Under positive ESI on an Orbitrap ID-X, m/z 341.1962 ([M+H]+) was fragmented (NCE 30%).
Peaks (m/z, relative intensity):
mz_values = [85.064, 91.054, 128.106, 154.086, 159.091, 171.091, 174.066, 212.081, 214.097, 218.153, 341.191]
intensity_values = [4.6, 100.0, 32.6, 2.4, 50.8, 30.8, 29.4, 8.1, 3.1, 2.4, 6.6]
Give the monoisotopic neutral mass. 340.1899. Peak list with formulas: 174.066 C9H8N3O+; 171.091 C11H11N2+; 159.091 C10H11N2+; 128.106 C7H14NO+; 91.054 C7H7+. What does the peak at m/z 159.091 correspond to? C10H11N2+. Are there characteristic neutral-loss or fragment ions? 91.054 = benzyl/tropylium. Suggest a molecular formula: C19H24N4O2. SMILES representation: O=C(NCc1cnn(Cc2ccccc2)c1)N1CCOCC2(CC2)C1.
